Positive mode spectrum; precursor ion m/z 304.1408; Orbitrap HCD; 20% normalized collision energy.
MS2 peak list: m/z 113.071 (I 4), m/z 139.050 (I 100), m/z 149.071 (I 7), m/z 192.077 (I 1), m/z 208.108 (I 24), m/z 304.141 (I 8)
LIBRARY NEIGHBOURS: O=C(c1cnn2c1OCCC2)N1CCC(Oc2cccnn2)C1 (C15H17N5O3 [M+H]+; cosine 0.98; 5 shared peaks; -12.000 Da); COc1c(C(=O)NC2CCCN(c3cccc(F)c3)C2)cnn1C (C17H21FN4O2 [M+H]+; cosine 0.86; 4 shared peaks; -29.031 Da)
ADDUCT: [M+H]+
NEUTRAL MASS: 303.1331
FORMULA: C14H17N5O3
SMILES: COc1nn(C)cc1C(=O)N1CCC(Oc2cccnn2)C1
